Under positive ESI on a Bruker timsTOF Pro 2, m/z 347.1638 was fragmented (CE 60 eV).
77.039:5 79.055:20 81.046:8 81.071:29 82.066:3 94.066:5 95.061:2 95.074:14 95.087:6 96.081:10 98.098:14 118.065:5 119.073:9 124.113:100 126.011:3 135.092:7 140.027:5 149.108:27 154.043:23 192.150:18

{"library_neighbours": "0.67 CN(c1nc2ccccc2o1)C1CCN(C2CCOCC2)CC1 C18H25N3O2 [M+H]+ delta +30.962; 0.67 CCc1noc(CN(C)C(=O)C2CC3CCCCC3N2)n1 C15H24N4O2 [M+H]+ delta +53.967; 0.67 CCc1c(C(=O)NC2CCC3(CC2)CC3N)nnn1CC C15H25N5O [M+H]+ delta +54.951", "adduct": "[M+H]+", "neutral_mass": "346.1560", "formula": "C18H23ClN4O", "groups": "amide; tertiary amine; benzene ring; piperidine; pyrazole; aryl chloride", "smiles": "N1(C(C)C(=O)Nc2ccccc2Cl)CCC(Cn2cccn2)CC1"}
